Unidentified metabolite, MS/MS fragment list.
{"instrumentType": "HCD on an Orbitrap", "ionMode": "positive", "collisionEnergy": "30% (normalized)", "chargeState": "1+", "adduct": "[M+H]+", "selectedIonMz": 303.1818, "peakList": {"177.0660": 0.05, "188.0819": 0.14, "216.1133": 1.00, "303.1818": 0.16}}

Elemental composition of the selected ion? C16H23N4O2+
Propose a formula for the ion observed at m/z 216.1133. C12H14N3O+
From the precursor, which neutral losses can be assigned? C4H9NO (morpholine) to 216.1133
Deduce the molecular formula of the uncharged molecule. C16H22N4O2
Detected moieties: amide; tertiary amine; pyridine; morpholine; imidazole
Resolved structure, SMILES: Cc1ccn2cc(C(=O)NCCCN3CCOCC3)nc2c1
